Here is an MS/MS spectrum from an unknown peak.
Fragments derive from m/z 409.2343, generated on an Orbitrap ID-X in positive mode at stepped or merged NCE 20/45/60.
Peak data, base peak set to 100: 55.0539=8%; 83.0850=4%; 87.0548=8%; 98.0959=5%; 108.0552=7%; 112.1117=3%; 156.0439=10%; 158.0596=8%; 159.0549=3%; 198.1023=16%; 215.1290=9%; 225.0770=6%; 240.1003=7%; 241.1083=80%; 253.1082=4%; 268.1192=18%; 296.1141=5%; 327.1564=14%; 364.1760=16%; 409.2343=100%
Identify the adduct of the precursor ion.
[M+H]+
Neutral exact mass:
408.2274
What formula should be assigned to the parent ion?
C22H29N6O2+
Which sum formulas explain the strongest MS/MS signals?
364.1760 C20H22N5O2+; 327.1564 C16H19N6O2+; 296.1141 C15H14N5O2+; 268.1192 C14H14N5O+; 253.1082 C14H13N4O+; 225.0770 C12H9N4O+; 98.0959 C6H12N+; 55.0539 C4H7+
Which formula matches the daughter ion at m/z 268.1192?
C14H14N5O+
Which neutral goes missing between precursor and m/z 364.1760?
C2H7N
Molecular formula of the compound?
C22H28N6O2
RDB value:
12
Predicted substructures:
amide; aniline nitrogen; benzene ring; pyrimidine
Structure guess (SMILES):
Cc1cc2nn(CC(=O)N(C)C3CCCCC3)c(=O)n2c(Nc2ccccc2C)n1
